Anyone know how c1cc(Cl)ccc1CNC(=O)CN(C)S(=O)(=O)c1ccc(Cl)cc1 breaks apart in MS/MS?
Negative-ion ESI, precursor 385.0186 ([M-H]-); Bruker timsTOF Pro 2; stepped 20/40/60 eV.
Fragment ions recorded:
174.9625 100
111.0012 57
203.9896 45
385.0187 33
194.0379 27
321.0569 18
126.0120 16
140.0273 13
CCS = 185.3
